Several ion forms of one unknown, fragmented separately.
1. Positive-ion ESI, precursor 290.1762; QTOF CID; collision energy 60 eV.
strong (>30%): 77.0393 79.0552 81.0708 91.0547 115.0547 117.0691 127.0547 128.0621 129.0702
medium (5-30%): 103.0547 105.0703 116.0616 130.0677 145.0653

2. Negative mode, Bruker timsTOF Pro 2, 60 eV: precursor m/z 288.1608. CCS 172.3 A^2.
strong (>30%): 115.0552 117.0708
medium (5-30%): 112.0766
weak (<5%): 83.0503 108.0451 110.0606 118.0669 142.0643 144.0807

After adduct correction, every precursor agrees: 289.1689 from 290.1762 as [M+H]+; 289.1681 from 288.1608 as [M-H]-.
Molecular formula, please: C17H23NO3. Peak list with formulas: from the [M-H]- precursor, 118.0669 C8H8N-, 117.0708 C9H9-, 115.0552 C9H7-, 112.0766 C6H10NO-, 110.0606 C6H8NO-. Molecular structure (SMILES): O=C(O)C1CN(C2CCCCC2O)CC1c1ccccc1.
